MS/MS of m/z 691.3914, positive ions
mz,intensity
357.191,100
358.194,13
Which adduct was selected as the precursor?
[2M+Na]+
Neutral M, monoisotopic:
334.2005
Which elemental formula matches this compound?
C17H26N4O3
Double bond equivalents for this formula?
7
MS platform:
Bruker timsTOF Pro 2
Collision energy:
40 eV
Collision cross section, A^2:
260.9
